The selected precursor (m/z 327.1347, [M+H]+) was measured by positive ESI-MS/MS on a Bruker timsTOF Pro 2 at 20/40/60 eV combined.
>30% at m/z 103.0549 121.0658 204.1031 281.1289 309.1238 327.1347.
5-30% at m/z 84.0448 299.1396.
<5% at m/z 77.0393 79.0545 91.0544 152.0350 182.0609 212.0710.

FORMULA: C18H18N2O4
SMILES: CC1CN(C(=O)c2ccc(C(=O)O)nc2)CC(c2ccccc2)O1
NAME: 5-(2-methyl-6-phenylmorpholine-4-carbonyl)pyridine-2-carboxylic acid
